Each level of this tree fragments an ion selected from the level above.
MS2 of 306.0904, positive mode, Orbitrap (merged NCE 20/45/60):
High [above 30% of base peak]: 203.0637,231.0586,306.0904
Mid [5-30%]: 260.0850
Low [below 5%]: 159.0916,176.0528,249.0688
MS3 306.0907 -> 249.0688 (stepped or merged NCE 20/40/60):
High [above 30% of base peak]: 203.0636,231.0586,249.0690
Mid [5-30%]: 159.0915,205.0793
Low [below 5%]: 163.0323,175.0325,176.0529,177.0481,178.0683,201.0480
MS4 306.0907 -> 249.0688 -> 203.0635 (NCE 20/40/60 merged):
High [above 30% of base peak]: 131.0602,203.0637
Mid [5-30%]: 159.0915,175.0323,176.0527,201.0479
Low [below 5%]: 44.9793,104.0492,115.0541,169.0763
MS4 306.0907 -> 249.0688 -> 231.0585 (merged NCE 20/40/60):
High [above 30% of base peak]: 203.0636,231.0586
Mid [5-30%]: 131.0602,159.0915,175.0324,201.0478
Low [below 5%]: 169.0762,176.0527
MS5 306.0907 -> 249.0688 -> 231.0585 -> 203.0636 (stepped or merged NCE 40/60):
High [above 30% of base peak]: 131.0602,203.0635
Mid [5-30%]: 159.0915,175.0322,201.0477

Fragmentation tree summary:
C14H16N3O3S+ -(C2H3NO)-> C12H13N2O2S+ -(CH2O2)-> C11H11N2S+
C14H16N3O3S+ -(C2H3NO)-> C12H13N2O2S+ -(H2O)-> C12H11N2OS+ -(CO)-> C11H11N2S+
Adduct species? [M+H]+
What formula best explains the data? C14H15N3O3S
Top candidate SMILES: Nc1c(C(=O)NCC(=O)O)sc2nc3c(cc12)CCCC3
